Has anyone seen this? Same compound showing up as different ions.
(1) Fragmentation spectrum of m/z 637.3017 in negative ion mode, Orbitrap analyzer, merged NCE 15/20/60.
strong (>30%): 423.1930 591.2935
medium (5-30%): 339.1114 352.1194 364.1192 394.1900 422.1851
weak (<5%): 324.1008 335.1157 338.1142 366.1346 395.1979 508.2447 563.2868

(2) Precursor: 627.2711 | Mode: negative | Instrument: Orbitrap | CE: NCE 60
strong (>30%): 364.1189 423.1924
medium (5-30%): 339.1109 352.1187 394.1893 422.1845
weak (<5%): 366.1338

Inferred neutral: 592.3035 from 637.3017 as [M+HCOO]-; 592.3017 from 627.2711 as [M+Cl]-
Q: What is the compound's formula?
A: C32H36N10O2
Q: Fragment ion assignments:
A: from the [M+Cl]- precursor, 423.1924 C25H23N6O-; 364.1189 C22H14N5O-; 352.1187 C21H14N5O-
Q: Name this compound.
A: Targapremir-210
Q: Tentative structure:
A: CN1CCN(c2ccc3nc(-c4ccc5nc(-c6cccc(OCCCC(=O)NCCCN=[N+]=[N-])c6)[nH]c5c4)[nH]c3c2)CC1
